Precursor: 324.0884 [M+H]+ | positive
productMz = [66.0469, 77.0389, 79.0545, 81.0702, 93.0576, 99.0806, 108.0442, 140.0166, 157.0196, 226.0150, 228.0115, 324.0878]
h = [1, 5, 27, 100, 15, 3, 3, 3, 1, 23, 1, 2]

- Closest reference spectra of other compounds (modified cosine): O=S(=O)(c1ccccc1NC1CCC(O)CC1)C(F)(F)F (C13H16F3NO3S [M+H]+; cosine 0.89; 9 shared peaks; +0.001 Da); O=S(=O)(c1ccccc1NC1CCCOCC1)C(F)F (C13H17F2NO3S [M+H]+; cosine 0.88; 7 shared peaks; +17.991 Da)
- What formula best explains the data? C13H16F3NO3S
- SMILES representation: c1cc(NC2CCC(O)CC2)ccc1S(=O)(=O)C(F)(F)F
- Instrument: Bruker timsTOF Pro 2
- Which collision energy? stepped 20/40/60 eV
- CCS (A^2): 174.7
